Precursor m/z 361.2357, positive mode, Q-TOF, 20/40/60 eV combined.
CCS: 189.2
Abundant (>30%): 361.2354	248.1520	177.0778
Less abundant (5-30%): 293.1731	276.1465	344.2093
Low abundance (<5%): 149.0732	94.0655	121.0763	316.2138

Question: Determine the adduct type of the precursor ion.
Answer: [M+H]+
Question: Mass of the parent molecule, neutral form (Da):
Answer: 360.2274
Question: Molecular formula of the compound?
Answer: C18H28N6O2
Question: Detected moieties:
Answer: amide, pyrrolidine
Question: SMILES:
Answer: CC1(C(N)=O)CCN(c2nnc(C(=O)N3CCCC3)n2CCC2CC2)C1
Question: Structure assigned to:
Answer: 1-[4-(2-cyclopropylethyl)-5-(pyrrolidine-1-carbonyl)-4H-1,2,4-triazol-3-yl]-3-methylpyrrolidine-3-carboxamide
